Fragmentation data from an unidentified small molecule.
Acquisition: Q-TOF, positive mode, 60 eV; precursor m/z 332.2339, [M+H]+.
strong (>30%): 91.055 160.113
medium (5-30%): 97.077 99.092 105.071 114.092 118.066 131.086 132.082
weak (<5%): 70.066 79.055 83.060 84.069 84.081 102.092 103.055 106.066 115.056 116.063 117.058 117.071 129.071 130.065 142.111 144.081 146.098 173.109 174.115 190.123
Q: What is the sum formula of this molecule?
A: C19H29N3O2
Q: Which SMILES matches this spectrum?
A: CC(O)CN1CCN(C(C(=O)N2CCCC2)c2ccccc2)CC1
Q: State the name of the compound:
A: 2-[4-(2-hydroxypropyl)piperazin-1-yl]-2-phenyl-1-(pyrrolidin-1-yl)ethan-1-one
